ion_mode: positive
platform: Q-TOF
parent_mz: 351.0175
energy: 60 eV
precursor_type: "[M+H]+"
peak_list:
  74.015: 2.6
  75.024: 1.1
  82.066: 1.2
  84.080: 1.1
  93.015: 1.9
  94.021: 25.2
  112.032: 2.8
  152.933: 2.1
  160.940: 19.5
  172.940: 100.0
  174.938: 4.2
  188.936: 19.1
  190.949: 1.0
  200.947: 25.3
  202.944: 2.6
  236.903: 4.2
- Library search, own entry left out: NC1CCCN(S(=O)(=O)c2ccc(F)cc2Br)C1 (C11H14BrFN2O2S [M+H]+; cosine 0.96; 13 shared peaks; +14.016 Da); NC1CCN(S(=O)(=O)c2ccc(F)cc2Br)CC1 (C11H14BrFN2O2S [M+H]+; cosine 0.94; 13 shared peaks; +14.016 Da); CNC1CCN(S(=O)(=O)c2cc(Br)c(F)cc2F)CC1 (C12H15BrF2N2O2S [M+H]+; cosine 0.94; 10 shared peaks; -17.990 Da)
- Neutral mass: 350.0100
- Formula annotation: C12H16BrFN2O2S
- What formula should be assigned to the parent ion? C12H17BrFN2O2S+
- Functional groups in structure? secondary amine; sulfonamide; benzene ring; piperidine; aryl fluoride; aryl bromide
- Structure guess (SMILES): CNC1CCCN(S(=O)(=O)c2ccc(F)cc2Br)C1
- Can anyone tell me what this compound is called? 1-(2-bromo-4-fluorobenzenesulfonyl)-N-methylpiperidin-3-amine
